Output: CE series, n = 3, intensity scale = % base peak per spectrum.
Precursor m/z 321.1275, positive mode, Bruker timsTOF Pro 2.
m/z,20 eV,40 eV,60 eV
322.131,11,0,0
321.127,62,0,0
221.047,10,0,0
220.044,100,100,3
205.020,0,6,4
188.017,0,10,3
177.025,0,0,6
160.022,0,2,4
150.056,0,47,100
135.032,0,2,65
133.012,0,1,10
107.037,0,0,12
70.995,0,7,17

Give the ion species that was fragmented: [M+H]+. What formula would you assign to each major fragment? 220.044 C11H10NO2S+. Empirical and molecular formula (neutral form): C16H20N2O3S. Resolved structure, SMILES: COc1cc(-c2nc(CN3CCOCC3C)cs2)ccc1O.
